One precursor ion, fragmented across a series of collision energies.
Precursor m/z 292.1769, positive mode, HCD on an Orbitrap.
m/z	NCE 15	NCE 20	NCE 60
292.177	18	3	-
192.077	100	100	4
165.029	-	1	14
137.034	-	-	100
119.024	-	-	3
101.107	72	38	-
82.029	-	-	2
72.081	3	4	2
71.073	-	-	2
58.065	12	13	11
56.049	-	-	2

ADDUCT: [M+H]+
FRAGMENTS: 192.077 C9H10N3O2+, 101.107 C5H13N2+, 58.065 C3H8N+
FORMULA: C14H21N5O2
SMILES: CN(C)C(=O)c1cc(NC(=O)N2CC(N(C)C)C2)ccn1
